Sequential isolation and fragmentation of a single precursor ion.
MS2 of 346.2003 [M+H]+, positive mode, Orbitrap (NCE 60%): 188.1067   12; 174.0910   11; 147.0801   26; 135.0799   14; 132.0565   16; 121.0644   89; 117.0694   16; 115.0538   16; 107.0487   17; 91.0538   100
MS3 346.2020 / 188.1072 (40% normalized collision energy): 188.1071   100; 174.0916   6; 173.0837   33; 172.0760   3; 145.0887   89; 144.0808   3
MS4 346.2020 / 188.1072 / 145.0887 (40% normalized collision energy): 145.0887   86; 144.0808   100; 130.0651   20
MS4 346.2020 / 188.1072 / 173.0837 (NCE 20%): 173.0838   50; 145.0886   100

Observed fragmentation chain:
C20H28NO4+, minus C8H14O3 gives C12H14NO+, minus C2H3O gives C10H11N+
C20H28NO4+, minus C8H14O3 gives C12H14NO+, minus CH3 gives C11H11NO+
1. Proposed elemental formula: C20H27NO4
2. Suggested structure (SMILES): COc1ccc(C(O)C(C)NC(C)C(O)c2ccc(OC)cc2)cc1
